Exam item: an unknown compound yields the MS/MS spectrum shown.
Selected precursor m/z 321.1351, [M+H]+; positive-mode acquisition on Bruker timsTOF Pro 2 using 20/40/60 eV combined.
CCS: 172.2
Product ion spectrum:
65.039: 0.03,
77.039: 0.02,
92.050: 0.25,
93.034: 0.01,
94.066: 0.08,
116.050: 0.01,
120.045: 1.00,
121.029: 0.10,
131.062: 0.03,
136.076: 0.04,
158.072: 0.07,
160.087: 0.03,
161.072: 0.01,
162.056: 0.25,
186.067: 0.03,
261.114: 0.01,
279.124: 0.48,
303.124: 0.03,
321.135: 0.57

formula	C18H16N4O2
smiles	CC(=O)Nc1ccc(C(=O)Nc2ccc(-c3cc[nH]n3)cc2)cc1
